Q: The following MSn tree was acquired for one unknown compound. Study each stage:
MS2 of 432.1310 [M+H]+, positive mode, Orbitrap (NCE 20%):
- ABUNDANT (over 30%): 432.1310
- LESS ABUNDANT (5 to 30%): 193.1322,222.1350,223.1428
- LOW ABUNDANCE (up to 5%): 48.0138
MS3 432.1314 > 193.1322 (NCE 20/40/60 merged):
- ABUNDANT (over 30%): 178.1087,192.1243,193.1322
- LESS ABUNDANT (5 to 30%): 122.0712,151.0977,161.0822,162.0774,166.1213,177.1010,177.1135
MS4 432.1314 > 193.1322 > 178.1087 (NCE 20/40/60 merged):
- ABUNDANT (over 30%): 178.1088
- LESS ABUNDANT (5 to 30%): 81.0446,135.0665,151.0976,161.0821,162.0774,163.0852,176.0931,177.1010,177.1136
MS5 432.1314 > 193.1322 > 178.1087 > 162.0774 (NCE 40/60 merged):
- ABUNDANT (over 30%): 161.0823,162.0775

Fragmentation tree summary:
C17H21F3N5O3S+ -(C8H6F3O3S)-> C9H15N5+ -(CH3)-> C8H12N5+ -(CH4)-> C7H8N5+
Determine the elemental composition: C17H20F3N5O3S. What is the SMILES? CN(C)c1nc(N2CCOCC2)ncc1NS(=O)(=O)c1cccc(C(F)(F)F)c1.
